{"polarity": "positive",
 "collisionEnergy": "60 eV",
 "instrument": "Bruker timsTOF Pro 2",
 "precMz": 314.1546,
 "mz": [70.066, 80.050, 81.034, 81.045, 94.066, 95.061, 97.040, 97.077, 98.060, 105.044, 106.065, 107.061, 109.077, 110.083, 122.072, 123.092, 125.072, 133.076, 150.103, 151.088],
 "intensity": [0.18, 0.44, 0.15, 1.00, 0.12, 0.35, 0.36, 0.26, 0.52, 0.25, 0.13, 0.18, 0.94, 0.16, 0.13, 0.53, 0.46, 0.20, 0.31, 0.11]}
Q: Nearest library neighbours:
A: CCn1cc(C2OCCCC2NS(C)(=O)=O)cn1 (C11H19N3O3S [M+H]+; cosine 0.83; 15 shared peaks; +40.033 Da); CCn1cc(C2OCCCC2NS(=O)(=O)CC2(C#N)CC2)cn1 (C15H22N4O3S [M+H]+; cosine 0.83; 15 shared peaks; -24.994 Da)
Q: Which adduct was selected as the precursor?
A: [M+H]+
Q: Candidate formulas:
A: C14H23N3O3S (+4.2 ppm), C15H16FN7 (+7.0 ppm), C11H19N7O4 (-8.1 ppm); 34 CHNOPSFCl formulas within 10 ppm
Q: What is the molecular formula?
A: C14H23N3O3S
Q: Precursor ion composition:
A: C14H24N3O3S+
Q: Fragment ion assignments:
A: 125.072 C6H9N2O+, 123.092 C7H11N2+, 109.077 C6H9N2+, 98.060 C5H8NO+, 81.045 C4H5N2+
Q: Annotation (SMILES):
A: C=CCCS(=O)(=O)NC1CCCOC1c1cnn(CC)c1
